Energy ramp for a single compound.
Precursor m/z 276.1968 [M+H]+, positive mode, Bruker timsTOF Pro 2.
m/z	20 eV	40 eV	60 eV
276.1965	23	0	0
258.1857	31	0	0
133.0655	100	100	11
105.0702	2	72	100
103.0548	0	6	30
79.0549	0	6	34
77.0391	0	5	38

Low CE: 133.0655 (C9H9O+) most intense. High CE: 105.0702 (C8H9+) most intense.
1. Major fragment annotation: 258.1857 C17H24NO+, 133.0655 C9H9O+, 105.0702 C8H9+, 103.0548 C8H7+, 79.0549 C6H7+, 77.0391 C6H5+
2. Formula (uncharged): C17H25NO2
3. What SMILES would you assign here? CCCC1(O)CCN(C(=O)c2c(C)cccc2C)CC1
